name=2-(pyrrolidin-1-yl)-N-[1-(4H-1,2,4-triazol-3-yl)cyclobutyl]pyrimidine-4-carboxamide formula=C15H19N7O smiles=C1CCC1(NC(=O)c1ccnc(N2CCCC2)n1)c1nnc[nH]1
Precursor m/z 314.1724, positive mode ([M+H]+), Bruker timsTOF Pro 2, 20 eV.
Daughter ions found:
ProductMz:
193.109 314.173 122.072 258.147 286.142 148.087 296.163 245.140
Relative:
1.00 0.92 0.45 0.07 0.05 0.05 0.05 0.04
label:
[C9H13N4O+] [C15H20N7O+] [C6H8N3+] [C12H16N7+] [C13H16N7O+] [C8H10N3+] [C15H18N7+] [C13H17N4O+]
Collision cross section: 179.1
